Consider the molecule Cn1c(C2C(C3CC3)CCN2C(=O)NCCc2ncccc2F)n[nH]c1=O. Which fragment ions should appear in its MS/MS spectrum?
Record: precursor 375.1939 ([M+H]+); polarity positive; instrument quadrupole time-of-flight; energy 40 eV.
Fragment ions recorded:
#mz rel_int Ion
100.0509 106 C3H6N3O+
110.0969 608 C7H12N+
112.0510 28 C4H6N3O+
124.0564 861 C7H7FN+
167.0624 1000 C8H8FN2O+
180.1135 28 C9H14N3O+
192.1133 42 C10H14N3O+
209.1408 73
Collision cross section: 183.3
